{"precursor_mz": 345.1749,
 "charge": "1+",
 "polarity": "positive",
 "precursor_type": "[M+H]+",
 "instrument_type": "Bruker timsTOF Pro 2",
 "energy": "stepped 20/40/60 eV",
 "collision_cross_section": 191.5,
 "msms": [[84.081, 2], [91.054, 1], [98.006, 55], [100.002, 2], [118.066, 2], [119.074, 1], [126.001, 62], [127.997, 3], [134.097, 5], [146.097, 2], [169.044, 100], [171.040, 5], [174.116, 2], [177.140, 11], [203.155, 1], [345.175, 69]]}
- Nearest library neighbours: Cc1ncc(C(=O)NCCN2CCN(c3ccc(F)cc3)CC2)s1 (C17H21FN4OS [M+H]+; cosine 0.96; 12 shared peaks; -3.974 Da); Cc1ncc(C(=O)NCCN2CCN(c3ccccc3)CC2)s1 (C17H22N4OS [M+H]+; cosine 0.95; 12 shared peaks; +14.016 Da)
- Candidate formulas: C18H24N4OS (+1.6 ppm), C15H25FN4O2S (-1.7 ppm), C15H22F2N4O3 (+4.7 ppm), C12H26F2N4O3S (-5.1 ppm), C10H25FN6O4S (+9.9 ppm); 50 CHNOPSFCl formulas within 10 ppm
- What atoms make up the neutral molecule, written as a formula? C18H24N4OS
- Elemental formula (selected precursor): C18H25N4OS+
- Note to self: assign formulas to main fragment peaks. 177.140 C11H17N2+; 169.044 C7H9N2OS+; 134.097 C9H12N+; 126.001 C5H4NOS+; 98.006 C4H4NS+
- Mass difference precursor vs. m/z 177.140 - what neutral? C7H8N2OS
- State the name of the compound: 2-methyl-N-{2-[4-(3-methylphenyl)piperazin-1-yl]ethyl}-1,3-thiazole-5-carboxamide
- Please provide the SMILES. Cc1cccc(N2CCN(CCNC(=O)c3cnc(C)s3)CC2)c1
